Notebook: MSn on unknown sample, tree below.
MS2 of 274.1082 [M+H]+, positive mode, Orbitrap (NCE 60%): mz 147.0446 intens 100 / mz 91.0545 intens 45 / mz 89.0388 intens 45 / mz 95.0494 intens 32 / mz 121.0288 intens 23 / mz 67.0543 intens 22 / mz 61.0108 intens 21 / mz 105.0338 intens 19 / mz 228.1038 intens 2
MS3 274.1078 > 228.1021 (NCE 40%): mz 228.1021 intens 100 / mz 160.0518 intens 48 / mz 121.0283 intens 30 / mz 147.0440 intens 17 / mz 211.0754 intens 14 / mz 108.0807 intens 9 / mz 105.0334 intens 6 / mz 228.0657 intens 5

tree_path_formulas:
C15H16NO4+ -(CH2O2)-> C14H14NO2+
Formula: C15H15NO4
Smiles: O=C(NCC1(O)CCC1)c1cc(=O)c2ccccc2o1
Name: N-[(1-hydroxycyclobutyl)methyl]-4-oxo-4H-chromene-2-carboxamide
